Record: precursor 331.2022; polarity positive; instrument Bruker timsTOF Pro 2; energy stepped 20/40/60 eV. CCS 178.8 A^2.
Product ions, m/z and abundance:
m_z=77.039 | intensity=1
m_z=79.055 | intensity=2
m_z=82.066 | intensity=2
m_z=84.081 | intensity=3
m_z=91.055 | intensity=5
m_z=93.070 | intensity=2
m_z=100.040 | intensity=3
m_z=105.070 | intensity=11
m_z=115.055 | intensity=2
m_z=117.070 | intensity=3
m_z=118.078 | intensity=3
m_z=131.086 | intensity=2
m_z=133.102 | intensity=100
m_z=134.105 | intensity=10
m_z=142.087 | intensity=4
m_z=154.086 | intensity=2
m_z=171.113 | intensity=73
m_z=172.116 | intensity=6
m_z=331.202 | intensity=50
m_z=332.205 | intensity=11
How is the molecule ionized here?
[M+H]+
Identify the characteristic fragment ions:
91.055 = benzyl/tropylium
Neutral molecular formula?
C19H26N2O3
Please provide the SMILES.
Cc1cc(C)c(CC(=O)N2CCC(CN3CCOC3=O)C2)c(C)c1
